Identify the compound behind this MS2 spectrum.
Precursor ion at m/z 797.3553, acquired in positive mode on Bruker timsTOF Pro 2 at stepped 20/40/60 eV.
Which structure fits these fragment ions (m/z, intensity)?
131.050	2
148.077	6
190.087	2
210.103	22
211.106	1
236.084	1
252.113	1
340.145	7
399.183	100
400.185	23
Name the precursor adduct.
[2M+H]+
Formula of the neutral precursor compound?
C24H22N4O2
Any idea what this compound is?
N-[3-(1H-1,3-benzodiazol-2-yl)phenyl]-3-acetamido-3-phenylpropanamide
Proposed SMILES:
c1(-c2cccc(NC(=O)CC(NC(C)=O)c3ccccc3)c2)nc2ccccc2[nH]1
